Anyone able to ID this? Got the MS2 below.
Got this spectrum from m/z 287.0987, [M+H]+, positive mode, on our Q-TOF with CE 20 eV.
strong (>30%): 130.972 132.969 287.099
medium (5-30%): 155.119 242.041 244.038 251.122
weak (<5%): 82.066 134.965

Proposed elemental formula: C13H19ClN2OS
Annotated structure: c1(Cl)ccc(CN2CCC(C(=O)NCC)CC2)s1
State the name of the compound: 1-[(5-chlorothiophen-2-yl)methyl]-N-ethylpiperidine-4-carboxamide
